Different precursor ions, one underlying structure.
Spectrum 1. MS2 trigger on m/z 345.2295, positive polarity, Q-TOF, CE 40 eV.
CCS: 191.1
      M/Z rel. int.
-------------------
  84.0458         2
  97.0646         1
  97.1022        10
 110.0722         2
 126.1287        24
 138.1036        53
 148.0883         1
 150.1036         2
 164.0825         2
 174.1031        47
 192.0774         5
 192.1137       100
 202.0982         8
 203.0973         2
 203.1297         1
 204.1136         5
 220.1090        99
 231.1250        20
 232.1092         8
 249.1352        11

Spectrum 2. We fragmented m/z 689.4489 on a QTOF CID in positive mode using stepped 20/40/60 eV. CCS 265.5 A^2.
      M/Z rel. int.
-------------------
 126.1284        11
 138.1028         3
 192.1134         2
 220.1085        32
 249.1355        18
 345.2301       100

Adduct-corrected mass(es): 344.2222 from 345.2295 as [M+H]+; 344.2208 from 689.4489 as [2M+H]+.
1. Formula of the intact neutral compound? C19H28N4O2
2. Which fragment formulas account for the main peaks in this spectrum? from the [M+H]+ precursor, 220.1090 C11H14N3O2+; 192.1137 C10H14N3O+; 174.1031 C10H12N3+; 138.1036 C7H12N3+; 126.1287 C8H16N+
3. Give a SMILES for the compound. Cc1c(C2CC2)n[nH]c1NC(=O)C1CC(=O)N(C2CCCCCC2)C1
4. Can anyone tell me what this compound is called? 1-cycloheptyl-N-(3-cyclopropyl-4-methyl-1H-pyrazol-5-yl)-5-oxopyrrolidine-3-carboxamide
